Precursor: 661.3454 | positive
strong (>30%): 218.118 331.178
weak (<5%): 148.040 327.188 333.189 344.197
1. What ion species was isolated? [2M+H]+
2. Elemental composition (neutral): C17H22N4O3
3. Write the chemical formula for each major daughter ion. 331.178 C17H23N4O3+; 218.118 C13H16NO2+
4. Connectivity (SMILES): CC(C)(C)CNC(=O)c1ccc(C(=O)NCCc2ncon2)cc1
5. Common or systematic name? N1-(2,2-dimethylpropyl)-N4-[2-(1,2,4-oxadiazol-3-yl)ethyl]benzene-1,4-dicarboxamide
6. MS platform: Bruker timsTOF Pro 2
7. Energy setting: stepped 20/40/60 eV
8. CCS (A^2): 259.0
